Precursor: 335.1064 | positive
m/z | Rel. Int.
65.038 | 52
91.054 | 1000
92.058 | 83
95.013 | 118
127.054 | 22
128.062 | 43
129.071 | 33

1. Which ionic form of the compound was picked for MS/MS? [M+H]+
2. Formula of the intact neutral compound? C16H18N2O4S
3. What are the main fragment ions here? 95.013 C5H3O2+, 91.054 C7H7+
4. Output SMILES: O=C(c1ccoc1)N1CCN(S(=O)(=O)Cc2ccccc2)CC1
5. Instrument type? Bruker timsTOF Pro 2
6. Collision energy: 60 eV
7. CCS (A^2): 171.0
